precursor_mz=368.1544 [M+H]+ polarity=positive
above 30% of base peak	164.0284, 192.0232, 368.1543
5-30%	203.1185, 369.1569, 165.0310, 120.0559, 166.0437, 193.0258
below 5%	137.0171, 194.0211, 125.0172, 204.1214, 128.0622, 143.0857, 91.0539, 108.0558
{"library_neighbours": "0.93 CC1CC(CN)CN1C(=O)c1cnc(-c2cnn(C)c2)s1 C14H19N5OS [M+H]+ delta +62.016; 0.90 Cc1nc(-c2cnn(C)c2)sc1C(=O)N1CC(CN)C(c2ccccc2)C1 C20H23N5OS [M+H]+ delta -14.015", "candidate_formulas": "C19H21N5OS (+1.2 ppm), C16H19F2N5O3 (+4.2 ppm), C9H24F3N7OS2 (+9.6 ppm); 73 CHNOPSFCl formulas within 10 ppm", "formula": "C19H21N5OS", "fragments": "203.1185 C12H15N2O+; 192.0232 C8H6N3OS+; 166.0437 C7H8N3S+; 164.0284 C7H6N3S+; 137.0171 C6H5N2S+", "smiles": "n1(C)cc(-c2ncc(C(=O)N3CC(CN)C(c4ccccc4)C3)s2)cn1", "name": "1-[(3R,4R)-1-[2-(1-methyl-1H-pyrazol-4-yl)-1,3-thiazole-5-carbonyl]-4-phenylpyrrolidin-3-yl]methanamine", "instrument": "Bruker timsTOF Pro 2", "collision_energy": "stepped 20/40/60 eV", "ccs": "197.3"}
